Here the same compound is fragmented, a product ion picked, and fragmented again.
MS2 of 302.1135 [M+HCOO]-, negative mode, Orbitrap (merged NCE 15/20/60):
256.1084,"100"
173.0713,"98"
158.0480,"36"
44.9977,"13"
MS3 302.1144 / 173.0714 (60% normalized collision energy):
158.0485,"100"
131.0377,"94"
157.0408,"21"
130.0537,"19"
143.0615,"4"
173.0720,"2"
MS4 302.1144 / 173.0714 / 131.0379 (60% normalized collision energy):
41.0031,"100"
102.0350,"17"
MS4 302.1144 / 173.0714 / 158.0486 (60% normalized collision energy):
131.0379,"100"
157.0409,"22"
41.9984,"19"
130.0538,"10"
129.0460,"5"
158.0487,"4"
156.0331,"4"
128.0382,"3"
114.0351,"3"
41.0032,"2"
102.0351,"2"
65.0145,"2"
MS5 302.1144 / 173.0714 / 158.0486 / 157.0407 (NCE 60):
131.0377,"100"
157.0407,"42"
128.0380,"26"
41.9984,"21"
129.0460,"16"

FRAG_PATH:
C15H16N3O4-, minus C5H7NO3 gives C10H9N2O-, minus C2H4N gives C8H5NO-
C15H16N3O4-, minus C5H7NO3 gives C10H9N2O-, minus CH3 gives C9H6N2O-, minus H gives C9H5N2O-
1. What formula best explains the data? C14H15N3O2
2. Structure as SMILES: c1cc(NC(=O)NC2CC2)cc2c1ccc(=O)n2C
